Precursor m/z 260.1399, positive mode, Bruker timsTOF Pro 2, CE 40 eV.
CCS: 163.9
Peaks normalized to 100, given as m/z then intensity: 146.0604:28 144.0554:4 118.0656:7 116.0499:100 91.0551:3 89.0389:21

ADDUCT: [M+H]+
FORMULA: C14H17N3O2
FRAGMENTS: 146.0604 C9H8NO+, 116.0499 C8H6N+, 89.0389 C7H5+
GROUPS: lactam, methoxy, tertiary amine, nitrile, benzene ring
SMILES: COc1ccc(C#N)cc1CN1CCNC(=O)CC1
